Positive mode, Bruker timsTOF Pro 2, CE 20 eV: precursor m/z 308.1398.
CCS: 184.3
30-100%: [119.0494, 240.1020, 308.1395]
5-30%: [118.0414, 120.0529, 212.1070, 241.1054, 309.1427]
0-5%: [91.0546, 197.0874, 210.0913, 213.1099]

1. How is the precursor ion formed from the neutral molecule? [M+H]+
2. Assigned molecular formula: C18H17N3O2
3. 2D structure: COc1cccc(NC(=O)c2ccc(Cn3ccnc3)cc2)c1
